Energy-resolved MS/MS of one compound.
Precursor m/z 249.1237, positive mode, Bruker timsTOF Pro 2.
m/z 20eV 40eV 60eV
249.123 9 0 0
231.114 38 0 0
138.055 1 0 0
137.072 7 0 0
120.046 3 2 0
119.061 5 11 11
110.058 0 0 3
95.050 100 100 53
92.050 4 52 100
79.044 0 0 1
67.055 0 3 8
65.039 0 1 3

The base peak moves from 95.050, C6H7O+, at the lowest energy to 92.050, C6H6N+, at the highest.
Q: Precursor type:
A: [M+H]+
Q: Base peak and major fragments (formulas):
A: 231.114 C13H15N2O2+, 119.061 C7H7N2+, 95.050 C6H7O+, 92.050 C6H6N+
Q: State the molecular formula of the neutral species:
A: C13H16N2O3
Q: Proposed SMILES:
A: Cc1cccc(C(=O)NC2CCCC2C(=O)O)n1
